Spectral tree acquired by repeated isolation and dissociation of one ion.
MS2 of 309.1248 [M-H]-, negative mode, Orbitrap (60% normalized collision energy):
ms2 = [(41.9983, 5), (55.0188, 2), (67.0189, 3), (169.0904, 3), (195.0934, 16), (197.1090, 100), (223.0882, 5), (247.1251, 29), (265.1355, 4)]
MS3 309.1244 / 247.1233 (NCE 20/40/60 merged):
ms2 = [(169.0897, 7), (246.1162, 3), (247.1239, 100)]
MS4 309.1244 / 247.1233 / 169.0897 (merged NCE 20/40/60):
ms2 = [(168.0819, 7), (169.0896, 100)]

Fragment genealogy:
C18H17N2O3-, minus CH2O3 gives C17H15N2-, minus C5H4N gives C12H11N-
formula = C18H18N2O3
smiles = Cc1ccc(Cc2ccccn2)cc1NC(=O)C1(C(=O)O)CC1
